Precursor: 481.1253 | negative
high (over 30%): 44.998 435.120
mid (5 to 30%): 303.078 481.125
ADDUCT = [M+HCOO]-
CANDIDATE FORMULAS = C16H23ClF2N6O2S (+2.6 ppm), C22H25ClO7 (-4.1 ppm), C15H24F4N2O6S (-4.6 ppm); 133 CHNOPSFCl formulas within 5 ppm
FORMULA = C22H25ClO7
CLASS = Benzene and substituted derivatives / Diphenylmethanes
GROUPS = alcohol; benzene ring; aryl chloride
SMILES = c1cc(OCC)ccc1Cc1cc(C23OCC(CO)(O2)C(O)C(O)C3O)ccc1Cl
NAME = Ertugliflozin
INSTRUMENT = Orbitrap ID-X
COLLISION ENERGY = NCE 15
